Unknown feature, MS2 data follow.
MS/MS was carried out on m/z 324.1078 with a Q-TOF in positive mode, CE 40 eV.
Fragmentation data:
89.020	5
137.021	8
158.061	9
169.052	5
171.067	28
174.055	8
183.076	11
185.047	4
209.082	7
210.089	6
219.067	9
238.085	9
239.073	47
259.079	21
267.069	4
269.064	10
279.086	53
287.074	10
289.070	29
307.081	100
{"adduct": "[M+H]+", "precursor_ion": "C14H13F3N5O+", "fragments": "307.081 C14H10F3N4O+, 289.070 C14H8F3N4+, 279.086 C13H10F3N4+, 239.073 C13H8FN4+, 171.067 C9H7N4+", "formula": "C14H12F3N5O", "smiles": "N#Cc1c(N2CC(C(N)=O)C(C(F)(F)F)C2)nc2ccccn12"}
